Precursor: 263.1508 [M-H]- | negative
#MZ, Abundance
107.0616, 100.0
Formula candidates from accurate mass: C13H28OS2 (-0.3 ppm), C13H20N4O2 (-2.1 ppm), C9H16N10 (+8.1 ppm), C12H25ClN2O2 (-9.0 ppm); 10 CHNOPSFCl formulas within 10 ppm
What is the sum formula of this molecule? C13H20N4O2
Propose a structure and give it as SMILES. Cc1cnccc1NC(=O)NCCN1CCOCC1
Name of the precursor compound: 3-(3-methylpyridin-4-yl)-1-[2-(morpholin-4-yl)ethyl]urea
MS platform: Bruker timsTOF Pro 2
Collision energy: 40 eV
Collision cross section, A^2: 177.0
